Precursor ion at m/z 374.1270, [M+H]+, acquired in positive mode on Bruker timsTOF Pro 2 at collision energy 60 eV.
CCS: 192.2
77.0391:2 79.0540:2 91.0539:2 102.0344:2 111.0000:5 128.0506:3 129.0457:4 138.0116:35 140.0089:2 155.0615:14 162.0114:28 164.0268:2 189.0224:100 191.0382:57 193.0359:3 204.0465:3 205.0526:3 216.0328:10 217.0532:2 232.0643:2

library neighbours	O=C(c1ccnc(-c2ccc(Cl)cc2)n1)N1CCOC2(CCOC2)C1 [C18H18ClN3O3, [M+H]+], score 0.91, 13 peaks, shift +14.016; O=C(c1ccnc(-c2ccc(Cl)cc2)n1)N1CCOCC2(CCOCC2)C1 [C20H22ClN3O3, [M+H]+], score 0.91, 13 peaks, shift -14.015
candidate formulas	C19H20ClN3O3 (+1.1 ppm), C18H20N3O4P (+1.6 ppm), C10H21F2N7O2S2 (+8.3 ppm); 104 CHNOPSFCl formulas within 10 ppm
formula	C19H20ClN3O3
fragments	216.0328 C11H7ClN3+; 191.0382 C10H8ClN2+; 189.0224 C10H6ClN2+; 111.0000 C6H4Cl+
smiles	O=C(c1ccnc(-c2ccc(Cl)cc2)n1)N1CCOC2(CCOCC2)C1
